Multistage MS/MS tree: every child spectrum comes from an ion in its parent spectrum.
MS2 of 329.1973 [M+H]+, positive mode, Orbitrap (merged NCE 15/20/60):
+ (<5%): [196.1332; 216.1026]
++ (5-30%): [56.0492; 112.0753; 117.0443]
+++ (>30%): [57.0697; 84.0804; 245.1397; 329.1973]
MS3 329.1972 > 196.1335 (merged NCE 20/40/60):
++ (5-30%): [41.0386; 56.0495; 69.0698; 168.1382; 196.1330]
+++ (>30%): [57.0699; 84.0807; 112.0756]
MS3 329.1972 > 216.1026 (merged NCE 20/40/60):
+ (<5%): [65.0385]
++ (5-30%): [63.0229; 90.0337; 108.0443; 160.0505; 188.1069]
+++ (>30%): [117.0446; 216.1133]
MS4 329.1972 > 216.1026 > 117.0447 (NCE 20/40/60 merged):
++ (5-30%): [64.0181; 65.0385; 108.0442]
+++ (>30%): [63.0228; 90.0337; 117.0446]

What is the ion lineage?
C18H25N4O2+ -(C7H7N3)-> C11H18NO2+
Formula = C18H24N4O2
Smiles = O=C(NCc1ccnc(C#N)c1)C1CCCN(C(=O)C(C)CC)C1
